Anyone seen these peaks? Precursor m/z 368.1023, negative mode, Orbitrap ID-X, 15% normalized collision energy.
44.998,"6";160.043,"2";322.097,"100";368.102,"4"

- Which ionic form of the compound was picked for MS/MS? [M+HCOO]-
- Proposed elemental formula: C12H21NO7S
- MS2 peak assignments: 322.097 C12H20NO7S-, 44.998 CHO2-
- Neutral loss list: CH2O2 (formic acid from the adduct) to 322.097
- What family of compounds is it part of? Lipids and lipid-like molecules / Fatty Acyls
- Compound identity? Entadamide-a-beta-d-glucopyranoside
- What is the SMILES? CSC=CC(=O)NCCOC1OC(CO)C(O)C(O)C1O
